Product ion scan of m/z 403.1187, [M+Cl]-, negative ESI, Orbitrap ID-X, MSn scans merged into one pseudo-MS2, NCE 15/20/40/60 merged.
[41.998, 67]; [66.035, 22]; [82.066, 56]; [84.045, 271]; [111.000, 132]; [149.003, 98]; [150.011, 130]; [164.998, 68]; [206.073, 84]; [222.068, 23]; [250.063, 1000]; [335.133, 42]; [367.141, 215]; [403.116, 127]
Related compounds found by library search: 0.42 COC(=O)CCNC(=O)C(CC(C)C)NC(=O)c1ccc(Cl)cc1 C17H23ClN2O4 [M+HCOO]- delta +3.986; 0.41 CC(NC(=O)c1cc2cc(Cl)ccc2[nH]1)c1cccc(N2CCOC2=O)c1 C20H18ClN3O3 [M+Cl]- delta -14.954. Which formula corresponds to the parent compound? C18H25ClN2O4. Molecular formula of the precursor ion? C18H25Cl2N2O4-. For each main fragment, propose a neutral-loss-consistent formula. 367.141 C18H24ClN2O4-, 250.063 C13H13ClNO2-, 84.045 C4H6NO-. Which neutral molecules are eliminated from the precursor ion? ClH (hydrogen chloride) to 367.141. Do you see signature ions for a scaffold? 41.998 = cyanate. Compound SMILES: COC(=O)CCCNC(=O)C(CC(C)C)NC(=O)c1ccc(Cl)cc1.
